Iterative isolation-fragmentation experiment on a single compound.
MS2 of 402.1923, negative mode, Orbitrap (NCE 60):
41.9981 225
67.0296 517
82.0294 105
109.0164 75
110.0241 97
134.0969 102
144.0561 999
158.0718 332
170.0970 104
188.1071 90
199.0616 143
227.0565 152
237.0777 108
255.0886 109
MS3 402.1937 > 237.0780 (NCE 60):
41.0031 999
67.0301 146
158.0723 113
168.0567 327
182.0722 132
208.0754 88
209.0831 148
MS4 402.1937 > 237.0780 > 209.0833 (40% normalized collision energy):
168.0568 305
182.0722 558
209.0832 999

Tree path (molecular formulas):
C23H24N5O2- -(C10H15NO)-> C13H9N4O- -(CO)-> C12H9N4-
- State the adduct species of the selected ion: [M-H]-
- Based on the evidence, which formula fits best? C23H25N5O2
- Inferred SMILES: C(=O)(NCc1ccnc(-n2ccnc2)c1)C1CC(=O)N(c2c(C)cc(C)cc2C)C1
